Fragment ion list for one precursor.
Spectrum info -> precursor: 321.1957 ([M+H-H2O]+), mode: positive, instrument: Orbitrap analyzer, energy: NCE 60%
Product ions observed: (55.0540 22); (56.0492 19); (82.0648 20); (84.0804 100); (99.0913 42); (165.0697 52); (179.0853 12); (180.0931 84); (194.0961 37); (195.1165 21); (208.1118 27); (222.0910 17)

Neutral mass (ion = [M+H-H2O]+): 321.1957 + 17.0033 = 338.1990 Da.
Mass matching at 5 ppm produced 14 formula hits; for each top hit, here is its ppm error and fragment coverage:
C11H24F2N8O2 -0.1 ppm, 81%
C13H30N4O4S +0.6 ppm, 88%
C21H26N2O2 -1.3 ppm, 100%
The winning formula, C21H26N2O2, shows a -1.3 ppm deviation and RDBE 10.
Observed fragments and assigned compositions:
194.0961 C14H12N+, loss of C7H13NO
180.0931 C14H12+, loss of C7H13N2O
165.0697 C13H9+, loss of C8H16N2O
99.0913 C5H11N2+, loss of C16H14O
84.0804 C5H10N+, loss of C16H15NO; tetrahydropyridinium (piperidine type)
Annotated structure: 2-hydroxy-2,2-bis(3-methylphenyl)-N-(1-piperidinyl)acetamide (C21H26N2O2), Cc1cccc(C(O)(C(=O)NN2CCCCC2)c2cccc(C)c2)c1
Based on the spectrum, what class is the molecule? Benzenoids > Benzene and substituted derivatives > Diphenylmethanes
